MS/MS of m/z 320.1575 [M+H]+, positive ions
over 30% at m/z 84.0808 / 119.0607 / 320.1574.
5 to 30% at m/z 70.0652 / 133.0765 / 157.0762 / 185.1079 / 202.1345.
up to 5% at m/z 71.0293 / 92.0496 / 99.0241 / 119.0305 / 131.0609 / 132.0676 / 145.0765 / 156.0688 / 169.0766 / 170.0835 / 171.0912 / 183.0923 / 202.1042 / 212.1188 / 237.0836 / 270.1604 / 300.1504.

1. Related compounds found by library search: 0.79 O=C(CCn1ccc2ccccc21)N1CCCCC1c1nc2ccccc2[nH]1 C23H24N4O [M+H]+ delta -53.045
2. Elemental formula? C17H19F2N3O
3. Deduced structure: CC1C(C(=O)N2CCCCC2c2nc3ccccc3[nH]2)C1(F)F
4. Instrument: Bruker timsTOF Pro 2
5. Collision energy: 20/40/60 eV combined
6. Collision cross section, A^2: 172.9
